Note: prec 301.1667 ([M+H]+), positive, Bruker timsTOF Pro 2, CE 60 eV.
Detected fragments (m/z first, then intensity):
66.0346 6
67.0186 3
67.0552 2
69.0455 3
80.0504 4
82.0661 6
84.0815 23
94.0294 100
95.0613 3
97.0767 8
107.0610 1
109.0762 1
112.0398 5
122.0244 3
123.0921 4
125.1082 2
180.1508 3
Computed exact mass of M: 300.1586. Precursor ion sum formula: C16H21N4O2+. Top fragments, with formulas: 97.0767 C5H9N2+, 94.0294 C5H4NO+, 84.0815 C5H10N+. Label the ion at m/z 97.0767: C5H9N2+. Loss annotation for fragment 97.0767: C11H12N2O2. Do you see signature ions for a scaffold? 84.0815 = tetrahydropyridinium (piperidine type). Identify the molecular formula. C16H20N4O2. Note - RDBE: 9. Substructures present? amide, phenol, pyridine, piperidine, pyrazole. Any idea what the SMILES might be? CCn1cc(C2CCN(C(=O)c3ncccc3O)CC2)cn1.
